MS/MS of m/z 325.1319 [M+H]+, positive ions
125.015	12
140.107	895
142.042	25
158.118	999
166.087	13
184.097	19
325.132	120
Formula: C16H21ClN2O3
Fragments: 158.118 C8H16NO2+, 140.107 C8H14NO+
Smiles: O=C(O)CCC1CCCCN1C(=O)NCc1cccc(Cl)c1
Instrument: Bruker timsTOF Pro 2
Collision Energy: 20 eV
Ccs: 177.7
